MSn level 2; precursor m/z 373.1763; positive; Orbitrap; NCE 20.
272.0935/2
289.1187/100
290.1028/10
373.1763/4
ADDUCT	[M+H]+
FORMULA	C20H24N2O5
FRAGMENTS	289.1187 C15H17N2O4+
RDBE	10
SMILES	CC(C)CC(=O)NCCn1cc(C(=O)O)c(=O)cc1C(O)c1ccccc1
NAME	3-Pyridinecarboxylic acid, 1,4-dihydro-6-(hydroxyphenylmethyl)-1-[2-[(3-methyl-1-oxobutyl)amino]ethyl]-4-oxo-
